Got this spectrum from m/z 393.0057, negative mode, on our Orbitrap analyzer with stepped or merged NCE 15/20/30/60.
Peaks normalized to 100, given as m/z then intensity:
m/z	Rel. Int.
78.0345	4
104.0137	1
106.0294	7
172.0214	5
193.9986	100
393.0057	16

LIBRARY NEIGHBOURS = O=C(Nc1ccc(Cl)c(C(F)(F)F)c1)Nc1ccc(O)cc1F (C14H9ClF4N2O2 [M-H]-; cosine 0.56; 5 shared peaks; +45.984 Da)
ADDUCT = [M-H]-
NEUTRAL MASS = 394.0144
FORMULA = C15H8ClF5N2O3
SMILES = c12ccc(NC(=O)Nc3ccc(Cl)c(C(F)(F)F)c3)cc1OC(F)(F)O2
